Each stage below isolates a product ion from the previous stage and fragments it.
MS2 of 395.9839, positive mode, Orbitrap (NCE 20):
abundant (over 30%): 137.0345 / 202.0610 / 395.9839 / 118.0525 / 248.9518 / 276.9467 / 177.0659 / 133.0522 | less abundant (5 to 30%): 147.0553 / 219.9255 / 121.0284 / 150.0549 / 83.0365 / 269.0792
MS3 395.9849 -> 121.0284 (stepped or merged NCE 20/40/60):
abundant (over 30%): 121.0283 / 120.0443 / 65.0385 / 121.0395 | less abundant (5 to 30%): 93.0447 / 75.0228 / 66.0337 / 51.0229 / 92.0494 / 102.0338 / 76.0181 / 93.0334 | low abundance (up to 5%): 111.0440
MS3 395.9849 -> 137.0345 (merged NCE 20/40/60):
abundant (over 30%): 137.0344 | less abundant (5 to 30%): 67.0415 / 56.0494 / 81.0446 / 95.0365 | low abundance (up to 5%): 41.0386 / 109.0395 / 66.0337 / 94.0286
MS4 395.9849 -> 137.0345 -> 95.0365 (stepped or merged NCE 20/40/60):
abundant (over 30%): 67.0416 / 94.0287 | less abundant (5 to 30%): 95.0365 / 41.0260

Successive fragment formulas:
C14H11IN3O3+ -(C8H6INO)-> C6H5N2O2+ -(CNO)-> C5H5NO+
- Identify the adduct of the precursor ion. [M+H]+
- Which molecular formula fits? C14H10IN3O3
- SMILES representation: N#Cc1ccccc1OCC(=O)NN=Cc1ccc(I)o1
